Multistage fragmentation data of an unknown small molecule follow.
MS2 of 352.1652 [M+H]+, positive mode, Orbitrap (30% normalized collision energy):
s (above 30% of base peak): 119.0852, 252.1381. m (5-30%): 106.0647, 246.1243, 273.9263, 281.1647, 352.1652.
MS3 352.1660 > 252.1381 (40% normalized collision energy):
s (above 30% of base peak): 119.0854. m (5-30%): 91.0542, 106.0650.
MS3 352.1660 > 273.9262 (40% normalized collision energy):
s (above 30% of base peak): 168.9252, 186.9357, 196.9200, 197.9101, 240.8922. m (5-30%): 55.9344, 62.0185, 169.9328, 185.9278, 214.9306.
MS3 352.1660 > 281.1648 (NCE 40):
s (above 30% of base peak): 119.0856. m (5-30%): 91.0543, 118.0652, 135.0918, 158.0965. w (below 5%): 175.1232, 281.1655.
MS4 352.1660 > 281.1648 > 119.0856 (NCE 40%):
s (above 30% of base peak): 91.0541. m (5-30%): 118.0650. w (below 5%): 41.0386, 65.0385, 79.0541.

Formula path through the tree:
C20H22N3O3+ -(C3H4N2O2)-> C17H18NO+
C20H22N3O3+ -(C2HNO2)-> C18H21N2O+ -(C9H10N2O)-> C9H11+
Formula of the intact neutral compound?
C20H21N3O3
Proposed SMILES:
CC(C)(C(=O)Nc1ccc(CC2NC(=O)NC2=O)cc1)c1ccccc1
